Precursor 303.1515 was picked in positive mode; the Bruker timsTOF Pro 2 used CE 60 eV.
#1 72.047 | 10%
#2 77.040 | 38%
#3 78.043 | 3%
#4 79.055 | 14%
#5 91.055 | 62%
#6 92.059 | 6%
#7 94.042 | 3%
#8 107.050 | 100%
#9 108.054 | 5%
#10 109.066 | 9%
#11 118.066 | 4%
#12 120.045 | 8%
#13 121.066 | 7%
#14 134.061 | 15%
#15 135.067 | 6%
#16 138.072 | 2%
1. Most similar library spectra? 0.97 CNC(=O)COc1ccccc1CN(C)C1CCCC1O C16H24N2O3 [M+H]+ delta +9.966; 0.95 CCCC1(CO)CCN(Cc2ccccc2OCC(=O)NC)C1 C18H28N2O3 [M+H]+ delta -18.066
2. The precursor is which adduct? [M+H]+
3. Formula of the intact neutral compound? C17H19FN2O2
4. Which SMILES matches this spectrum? CNC(=O)COc1ccccc1CNc1cc(C)ccc1F
5. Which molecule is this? 2-(2-{[(2-fluoro-5-methylphenyl)amino]methyl}phenoxy)-N-methylacetamide
